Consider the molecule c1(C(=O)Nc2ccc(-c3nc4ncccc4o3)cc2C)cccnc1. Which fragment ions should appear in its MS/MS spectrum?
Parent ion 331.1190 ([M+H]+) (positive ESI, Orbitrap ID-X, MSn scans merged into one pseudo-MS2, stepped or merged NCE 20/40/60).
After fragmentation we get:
51.023|27,
78.034|36 <C5H4N+>,
80.049|9 <C5H6N+>,
103.054|7,
106.029|24 <C6H4NO+>,
112.039|18,
159.044|11,
220.087|7,
235.042|13,
238.098|23,
252.077|16 <C14H10N3O2+>,
331.119|100 <C19H15N4O2+>
